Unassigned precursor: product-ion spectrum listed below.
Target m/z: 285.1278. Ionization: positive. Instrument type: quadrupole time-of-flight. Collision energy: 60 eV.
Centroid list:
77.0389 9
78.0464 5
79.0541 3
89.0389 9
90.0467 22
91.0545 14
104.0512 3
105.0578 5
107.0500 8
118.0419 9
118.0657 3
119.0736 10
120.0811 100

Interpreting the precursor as [M+H]+ gives M = 285.1278 - 1.0073, i.e. 284.1205 Da.
Candidate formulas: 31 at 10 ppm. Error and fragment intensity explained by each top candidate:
C13H18ClFN4 +0.4 ppm, 100%
C11H14F2N6O +2.8 ppm, 100%
C13H20N2O3S +3.7 ppm, 100%
C11H17FN6S -5.0 ppm, 100%
C10H16N6O4 -9.8 ppm, 100%
Coverage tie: C13H20N2O3S and C10H16N6O4. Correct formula C13H20N2O3S, mass error +3.7 ppm, RDBE 5.
Fragment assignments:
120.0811 C8H10N+, loss of C5H11NO3S
119.0736 C8H9N+, loss of C5H12NO3S
118.0419 C8H6O+, loss of C5H15N2O2S
107.0500 C7H7O+, loss of C6H14N2O2S
105.0578 C7H7N+, loss of C6H14NO3S
91.0545 C7H7+, loss of C6H14N2O3S; benzyl/tropylium
90.0467 C7H6+, loss of C6H15N2O3S
89.0389 C7H5+, loss of C6H16N2O3S
77.0389 C6H5+, loss of C7H16N2O3S; phenyl
Here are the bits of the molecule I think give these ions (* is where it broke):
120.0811 *c1ccc(CN(*)C)cc1
119.0736 *c1ccc(CN(*)C)cc1
118.0419 *Cc1ccc(C(*)=O)cc1
107.0500 *C(=O)c1ccc(*)cc1
With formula C13H20N2O3S, the structure that explains the spectrum is C(CN(C)Cc1ccc(C(=O)NC)cc1)S(C)(=O)=O.
